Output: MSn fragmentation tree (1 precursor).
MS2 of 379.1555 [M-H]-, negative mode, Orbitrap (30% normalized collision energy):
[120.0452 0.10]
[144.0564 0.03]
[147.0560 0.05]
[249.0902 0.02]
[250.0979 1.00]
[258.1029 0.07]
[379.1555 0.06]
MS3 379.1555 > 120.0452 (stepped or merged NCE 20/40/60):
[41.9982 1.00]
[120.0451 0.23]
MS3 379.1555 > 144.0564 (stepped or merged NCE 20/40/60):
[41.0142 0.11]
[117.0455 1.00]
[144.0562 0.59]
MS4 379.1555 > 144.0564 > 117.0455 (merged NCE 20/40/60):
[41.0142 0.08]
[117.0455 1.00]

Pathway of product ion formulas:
C24H19N4O- -(C17H13N3)-> C7H6NO-
C24H19N4O- -(C16H13NO)-> C8H6N3- -(CHN)-> C7H5N2-
{"formula": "C24H20N4O", "smiles": "c1(C(=O)NC(Cc2c[nH]c3ccccc23)c2nc3ccccc3[nH]2)ccccc1"}
